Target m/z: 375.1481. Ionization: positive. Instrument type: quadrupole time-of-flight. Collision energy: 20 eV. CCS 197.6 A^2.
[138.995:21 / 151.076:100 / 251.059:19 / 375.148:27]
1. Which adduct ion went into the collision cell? [M+H]+
2. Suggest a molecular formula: C20H23ClN2O3
3. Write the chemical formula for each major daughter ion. 251.059 C12H12ClN2O2+, 151.076 C9H11O2+, 138.995 C7H4ClO+
4. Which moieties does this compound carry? amide; benzene ring; piperazine; furan; aryl chloride
5. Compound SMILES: CCc1cc(C(=O)N2CCN(C(=O)c3cccc(Cl)c3)CC2)oc1CC
